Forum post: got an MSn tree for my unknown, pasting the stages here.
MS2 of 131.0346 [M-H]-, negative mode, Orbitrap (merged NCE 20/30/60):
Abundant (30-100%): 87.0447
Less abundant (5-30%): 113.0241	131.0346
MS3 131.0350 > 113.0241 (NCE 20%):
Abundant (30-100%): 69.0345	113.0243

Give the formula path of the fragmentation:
C5H7O4- -(H2O)-> C5H5O3-
{"formula": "C5H8O4", "smiles": "CC(CC(=O)O)C(=O)O", "name": "2-Methylsuccinic acid", "reported_from": "Aloe africana"}
